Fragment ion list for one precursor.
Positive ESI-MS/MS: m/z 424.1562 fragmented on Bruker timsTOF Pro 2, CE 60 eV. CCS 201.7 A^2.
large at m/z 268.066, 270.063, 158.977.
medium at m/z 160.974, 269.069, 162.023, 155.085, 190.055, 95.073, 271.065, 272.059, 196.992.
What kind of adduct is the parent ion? [M+H]+. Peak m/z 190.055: C12H11Cl+. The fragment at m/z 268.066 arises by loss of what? C7H12N2O2. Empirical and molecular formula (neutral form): C21H27Cl2N3O2. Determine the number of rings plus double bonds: 9. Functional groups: amide, tertiary amine, benzene ring, piperazine, aryl chloride. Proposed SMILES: CC(=O)N1CCN(C(=O)C(C)N2CCC(=Cc3cc(Cl)ccc3Cl)CC2)CC1. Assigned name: 1-(4-acetylpiperazin-1-yl)-2-{4-[(2,5-dichlorophenyl)methylidene]piperidin-1-yl}propan-1-one.
